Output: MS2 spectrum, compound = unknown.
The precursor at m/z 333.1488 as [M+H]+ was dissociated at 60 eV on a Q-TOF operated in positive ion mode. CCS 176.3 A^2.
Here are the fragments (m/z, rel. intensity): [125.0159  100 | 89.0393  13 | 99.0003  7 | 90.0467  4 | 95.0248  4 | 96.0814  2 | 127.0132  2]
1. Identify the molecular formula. C17H21ClN4O
2. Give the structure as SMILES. n1[nH]ccc1C(=O)NCC1CCN(Cc2ccccc2Cl)CC1
